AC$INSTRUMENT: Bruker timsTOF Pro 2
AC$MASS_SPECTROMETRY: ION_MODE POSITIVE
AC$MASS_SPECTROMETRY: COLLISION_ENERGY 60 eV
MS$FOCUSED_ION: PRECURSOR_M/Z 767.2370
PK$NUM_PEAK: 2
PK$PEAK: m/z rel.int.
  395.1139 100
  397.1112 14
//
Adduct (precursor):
[2M+Na]+
Neutral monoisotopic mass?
372.1241
State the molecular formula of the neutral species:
C20H21ClN2O3
